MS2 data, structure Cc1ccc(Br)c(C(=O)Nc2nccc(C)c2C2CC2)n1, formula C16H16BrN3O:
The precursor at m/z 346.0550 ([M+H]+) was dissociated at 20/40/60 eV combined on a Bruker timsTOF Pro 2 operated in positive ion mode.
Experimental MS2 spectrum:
{"peaks": [[90.034, 16, "C6H4N+"], [91.042, 18, "C6H5N+"], [93.058, 6, "C6H7N+"], [117.058, 14, "C8H7N+"], [142.949, 15], [147.092, 6, "C9H11N2+"], [169.960, 100, "C6H5BrN+"], [171.976, 31, "C6H7BrN+"], [175.087, 15, "C10H11N2O+"], [197.955, 13, "C7H5BrNO+"], [248.118, 6, "C16H14N3+"], [266.129, 46, "C16H16N3O+"], [346.056, 93, "C16H17BrN3O+"]]}
